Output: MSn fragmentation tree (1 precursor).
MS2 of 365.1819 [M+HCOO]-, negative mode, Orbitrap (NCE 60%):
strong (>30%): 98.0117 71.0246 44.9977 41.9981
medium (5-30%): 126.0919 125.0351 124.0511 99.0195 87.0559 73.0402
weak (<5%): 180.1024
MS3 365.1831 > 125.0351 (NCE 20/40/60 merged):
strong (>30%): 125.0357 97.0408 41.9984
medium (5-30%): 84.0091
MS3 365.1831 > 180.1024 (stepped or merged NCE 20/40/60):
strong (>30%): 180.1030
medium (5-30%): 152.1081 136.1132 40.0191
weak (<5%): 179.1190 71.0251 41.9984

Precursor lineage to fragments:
C17H25N4O5- -(C12H20N2O3)-> C5H5N2O2-
C17H25N4O5- -(C7H11N3O3)-> C10H14NO2-
Question: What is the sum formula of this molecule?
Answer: C16H24N4O3
Question: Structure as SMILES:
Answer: C1(C(=O)NC(C)C(=O)NCc2nc(C3CC3)no2)CCCCC1
Question: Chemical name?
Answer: 2-(cyclohexylformamido)-N-[(3-cyclopropyl-1,2,4-oxadiazol-5-yl)methyl]propanamide
